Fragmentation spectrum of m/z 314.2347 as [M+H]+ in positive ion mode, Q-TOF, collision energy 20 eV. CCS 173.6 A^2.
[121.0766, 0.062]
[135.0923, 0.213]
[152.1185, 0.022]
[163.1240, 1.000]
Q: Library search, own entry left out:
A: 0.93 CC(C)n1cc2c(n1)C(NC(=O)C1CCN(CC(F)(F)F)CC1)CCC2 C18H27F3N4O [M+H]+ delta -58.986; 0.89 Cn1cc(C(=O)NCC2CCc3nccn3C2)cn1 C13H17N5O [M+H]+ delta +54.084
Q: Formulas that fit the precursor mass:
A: C18H27N5 (+2.5 ppm), C17H32ClN3 (-3.4 ppm), C15H31N5S (-8.3 ppm); 6 CHNOPSFCl formulas within 10 ppm
Q: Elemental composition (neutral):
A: C18H27N5
Q: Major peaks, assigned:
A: 163.1240 C10H15N2+; 135.0923 C8H11N2+; 121.0766 C7H9N2+
Q: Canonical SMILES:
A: CC(C)n1ncc2c1C(NCc1cccnc1N(C)C)CCC2
Q: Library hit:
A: N-{[2-(dimethylamino)pyridin-3-yl]methyl}-1-(propan-2-yl)-4,5,6,7-tetrahydro-1H-indazol-7-amine
